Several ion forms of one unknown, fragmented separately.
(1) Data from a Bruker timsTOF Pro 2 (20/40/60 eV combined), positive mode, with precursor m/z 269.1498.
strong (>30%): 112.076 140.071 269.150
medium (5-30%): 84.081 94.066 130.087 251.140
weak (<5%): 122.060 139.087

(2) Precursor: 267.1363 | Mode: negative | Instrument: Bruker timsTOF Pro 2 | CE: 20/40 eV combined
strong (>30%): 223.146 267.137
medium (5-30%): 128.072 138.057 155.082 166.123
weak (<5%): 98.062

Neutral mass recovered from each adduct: 268.1425 from 269.1498 as [M+H]+; 268.1436 from 267.1363 as [M-H]-.
Formula: C13H20N2O4
Fragments: from the [M+H]+ precursor, 140.071 C7H10NO2+; 130.087 C6H12NO2+; 112.076 C6H10NO+; 94.066 C6H8N+; 84.081 C5H10N+
Smiles: N1(C(=O)C2CCN(C)C(=O)C2)CCCC(C(=O)O)C1
